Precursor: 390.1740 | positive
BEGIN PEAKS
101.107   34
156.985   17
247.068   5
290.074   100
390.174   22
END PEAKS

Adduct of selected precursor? [M+H]+. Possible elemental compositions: C20H25FN3O2P (-0.3 ppm), C21H25ClFN3O (-0.8 ppm), C16H22F3N5O3 (-1.9 ppm), C18H26ClF2N3O2 (-3.7 ppm); 44 CHNOPSFCl formulas within 5 ppm. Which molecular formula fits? C21H25ClFN3O. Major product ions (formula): 290.074 C16H14ClFNO+, 156.985 C7H3ClFO+, 101.107 C5H13N2+. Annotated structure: Cc1ccc(C(CNC(=O)c2c(F)cccc2Cl)N2CCN(C)CC2)cc1. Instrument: Orbitrap ID-X. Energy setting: NCE 20%.
